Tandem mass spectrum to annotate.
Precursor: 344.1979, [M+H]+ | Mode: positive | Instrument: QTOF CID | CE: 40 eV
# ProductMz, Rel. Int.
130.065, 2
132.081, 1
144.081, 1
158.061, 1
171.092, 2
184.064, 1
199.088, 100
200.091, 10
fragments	199.088 C12H11N2O+
formula	C19H25N3O3
rdbe	9
groups	amide; methoxy; benzene ring; pyrrolidine; pyrazole
name	4-[(2S,4S)-4-methoxy-2-(methoxymethyl)pyrrolidine-1-carbonyl]-5-methyl-1-(2-methylphenyl)-1H-pyrazole
smiles	COCC1CC(OC)CN1C(=O)c1cnn(-c2ccccc2C)c1C
